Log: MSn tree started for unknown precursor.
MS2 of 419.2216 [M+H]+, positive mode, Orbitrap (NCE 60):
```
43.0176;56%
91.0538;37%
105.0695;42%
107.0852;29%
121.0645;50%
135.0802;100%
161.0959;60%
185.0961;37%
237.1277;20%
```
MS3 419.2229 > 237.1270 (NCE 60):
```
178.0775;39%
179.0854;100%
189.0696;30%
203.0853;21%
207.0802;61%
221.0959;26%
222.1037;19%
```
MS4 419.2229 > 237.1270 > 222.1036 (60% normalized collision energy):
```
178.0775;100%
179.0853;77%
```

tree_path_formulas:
C24H32FO5+ -(C7H15FO4)-> C17H17O+ -(CH3)-> C16H14O+
1. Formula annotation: C24H31FO5
2. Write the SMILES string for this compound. CC(=O)OC1(C(C)=O)CCC2C3CC(C)C4=CC(=O)C=CC4(C)C3(F)C(O)CC21C
3. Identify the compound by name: Fluorometholone acetate
